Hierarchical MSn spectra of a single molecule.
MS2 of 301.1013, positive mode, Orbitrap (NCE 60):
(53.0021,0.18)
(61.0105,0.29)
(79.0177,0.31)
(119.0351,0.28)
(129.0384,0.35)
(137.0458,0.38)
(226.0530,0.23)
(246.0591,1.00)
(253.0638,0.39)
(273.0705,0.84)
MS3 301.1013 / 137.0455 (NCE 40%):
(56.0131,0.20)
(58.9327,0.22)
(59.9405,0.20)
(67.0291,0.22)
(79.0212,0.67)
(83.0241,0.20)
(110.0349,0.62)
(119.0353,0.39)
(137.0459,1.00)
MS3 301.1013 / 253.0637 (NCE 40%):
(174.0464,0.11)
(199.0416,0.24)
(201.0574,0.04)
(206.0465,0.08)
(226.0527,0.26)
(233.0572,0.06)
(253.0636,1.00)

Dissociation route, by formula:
C14H11F2N6+, minus C2H5F gives C12H6FN6+
ADDUCT: [M+H]+
FORMULA: C14H10F2N6
CLASS: Imidazopyrimidines / Purines and purine derivatives
SMILES: CCn1cnc2c(Nc3cc(F)cc(F)c3)nc(C#N)nc21
NAME: Cruzain-IN-1
